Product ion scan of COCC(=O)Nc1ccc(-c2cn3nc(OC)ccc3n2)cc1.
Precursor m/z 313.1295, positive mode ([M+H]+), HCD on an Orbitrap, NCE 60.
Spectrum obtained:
minor (<5%) | 118.065 [C8H8N+],131.060,143.060,169.076,194.072 [C12H8N3+],213.090,226.098 [C13H12N3O+],239.093 [C13H11N4O+],281.104 [C15H13N4O2+],313.130 [C16H17N4O3+]
moderate (5-30%) | 45.033 [C2H5O+],196.087 [C12H10N3+],210.090,224.082 [C13H10N3O+],225.090,238.085,240.101,241.109 [C13H13N4O+],251.093 [C14H11N4O+]
major (>30%) | 253.109 [C14H13N4O+]
